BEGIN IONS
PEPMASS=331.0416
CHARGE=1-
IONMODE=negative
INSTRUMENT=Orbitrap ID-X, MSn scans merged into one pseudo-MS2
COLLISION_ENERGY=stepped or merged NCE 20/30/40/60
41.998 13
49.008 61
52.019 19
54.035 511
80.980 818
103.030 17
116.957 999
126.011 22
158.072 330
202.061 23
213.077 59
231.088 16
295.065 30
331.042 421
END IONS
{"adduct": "[M-H]-", "candidate_formulas": "C12H19ClF2O2S2 (+1.7 ppm), C11H18ClFO6S (-2.4 ppm), C7H12Cl2F2N8O (+2.9 ppm), C15H13ClN4OS (-3.0 ppm), C8H9F5N6OS (+3.0 ppm); 49 CHNOPSFCl formulas within 5 ppm", "formula": "C15H13ClN4OS", "fragments": "295.065 C15H11N4OS-; 213.077 C11H9N4O-; 158.072 C9H8N3-; 116.957 C4H2ClS-; 80.980 C4HS-", "smiles": "Cn1nc(-c2ccncc2)cc1CNC(=O)c1ccc(Cl)s1"}
